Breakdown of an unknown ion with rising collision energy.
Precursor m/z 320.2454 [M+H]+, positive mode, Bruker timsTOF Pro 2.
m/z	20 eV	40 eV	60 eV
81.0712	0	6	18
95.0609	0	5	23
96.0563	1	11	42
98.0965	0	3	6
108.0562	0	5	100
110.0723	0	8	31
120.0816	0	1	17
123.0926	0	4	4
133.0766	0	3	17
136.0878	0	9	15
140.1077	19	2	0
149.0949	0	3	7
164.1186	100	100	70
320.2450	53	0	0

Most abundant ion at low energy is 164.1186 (C9H14N3+); at high energy it is 108.0562 (C5H6N3+).
{"fragments": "164.1186 C9H14N3+, 140.1077 C8H14NO+, 136.0878 C7H10N3+, 133.0766 C8H9N2+, 120.0816 C8H10N+, 110.0723 C5H8N3+, 108.0562 C5H6N3+, 96.0563 C4H6N3+", "formula": "C17H29N5O", "smiles": "CC(=O)NC1CCC(NC2CCCN(c3ccnn3C)C2)CC1"}
